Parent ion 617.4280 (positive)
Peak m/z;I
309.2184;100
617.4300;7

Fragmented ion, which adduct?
[2M+H]+
Formula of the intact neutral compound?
C17H28N2O3
For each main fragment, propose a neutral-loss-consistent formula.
309.2184 C17H29N2O3+
Which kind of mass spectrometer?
Bruker timsTOF Pro 2
CE:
20 eV
Collision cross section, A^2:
249.9
